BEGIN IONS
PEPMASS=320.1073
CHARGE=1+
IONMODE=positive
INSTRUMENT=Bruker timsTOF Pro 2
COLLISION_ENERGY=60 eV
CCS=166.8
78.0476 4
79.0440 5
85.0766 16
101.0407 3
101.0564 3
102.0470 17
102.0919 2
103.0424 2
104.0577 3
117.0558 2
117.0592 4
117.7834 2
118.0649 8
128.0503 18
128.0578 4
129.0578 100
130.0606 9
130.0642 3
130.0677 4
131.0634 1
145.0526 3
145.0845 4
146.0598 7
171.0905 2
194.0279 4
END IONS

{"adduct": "[M+H]+", "formula": "C15H17N3O3S", "smiles": "CC(=O)N1CCN(S(=O)(=O)c2cccc3cnccc23)CC1", "name": "1-[4-(isoquinoline-5-sulfonyl)piperazin-1-yl]ethan-1-one"}
